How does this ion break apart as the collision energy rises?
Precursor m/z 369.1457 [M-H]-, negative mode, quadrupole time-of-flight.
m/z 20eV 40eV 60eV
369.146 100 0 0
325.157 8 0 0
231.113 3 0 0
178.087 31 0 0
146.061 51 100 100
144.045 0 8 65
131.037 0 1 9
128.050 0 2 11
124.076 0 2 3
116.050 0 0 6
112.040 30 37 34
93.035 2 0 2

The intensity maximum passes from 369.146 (C20H21N2O5-) at low energy to 146.061 (C9H8NO-) at high energy.
fragments	178.087 C10H12NO2-; 146.061 C9H8NO-; 144.045 C9H6NO-; 128.050 C9H6N-; 112.040 C5H6NO2-
formula	C20H22N2O5
smiles	Cc1oc(CN(C)C(=O)CCN2C(=O)CCc3ccccc32)cc1C(=O)O
name	2-methyl-5-{[N-methyl-3-(2-oxo-1,2,3,4-tetrahydroquinolin-1-yl)propanamido]methyl}furan-3-carboxylic acid
